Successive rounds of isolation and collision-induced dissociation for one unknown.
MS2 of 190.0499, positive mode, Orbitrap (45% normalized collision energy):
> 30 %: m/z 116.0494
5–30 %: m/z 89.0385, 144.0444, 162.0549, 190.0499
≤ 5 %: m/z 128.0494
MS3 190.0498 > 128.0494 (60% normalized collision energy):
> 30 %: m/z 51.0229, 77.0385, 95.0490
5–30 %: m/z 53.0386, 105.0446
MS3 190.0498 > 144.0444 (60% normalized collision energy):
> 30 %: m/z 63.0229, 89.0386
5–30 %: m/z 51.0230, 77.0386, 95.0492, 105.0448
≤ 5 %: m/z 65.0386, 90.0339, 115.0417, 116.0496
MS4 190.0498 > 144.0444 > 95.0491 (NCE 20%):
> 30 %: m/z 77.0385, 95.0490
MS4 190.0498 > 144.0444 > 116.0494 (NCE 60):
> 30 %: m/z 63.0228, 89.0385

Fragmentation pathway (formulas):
C10H8NO3+ -(CH2O3)-> C9H6N+
C10H8NO3+ -(CH2O2)-> C9H6NO+ -(CO)-> C8H6N+
Adduct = [M+H]+
Formula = C10H7NO3
Smiles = O=C(O)c1coc(-c2ccccc2)n1
